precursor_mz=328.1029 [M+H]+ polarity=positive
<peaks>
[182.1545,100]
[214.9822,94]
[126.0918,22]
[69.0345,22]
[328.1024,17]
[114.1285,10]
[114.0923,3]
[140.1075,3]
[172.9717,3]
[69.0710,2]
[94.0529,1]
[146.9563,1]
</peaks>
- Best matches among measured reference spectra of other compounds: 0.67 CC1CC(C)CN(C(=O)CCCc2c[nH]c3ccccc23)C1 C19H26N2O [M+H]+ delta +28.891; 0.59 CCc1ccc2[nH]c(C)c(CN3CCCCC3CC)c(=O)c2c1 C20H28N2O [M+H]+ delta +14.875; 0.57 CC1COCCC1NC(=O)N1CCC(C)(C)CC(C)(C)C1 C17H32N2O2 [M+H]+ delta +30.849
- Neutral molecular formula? C14H22BrN3O
- Which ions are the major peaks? 214.9822 C7H8BrN2O+, 182.1545 C11H20NO+, 126.0918 C7H12NO+, 114.1285 C7H16N+, 69.0345 C4H5O+
- What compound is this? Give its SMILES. CCN(CCC1CC1)C(=O)CC(C)n1cc(Br)cn1
- MS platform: Bruker timsTOF Pro 2
- CE: 20/40/60 eV combined
- Collision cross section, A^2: 171.1
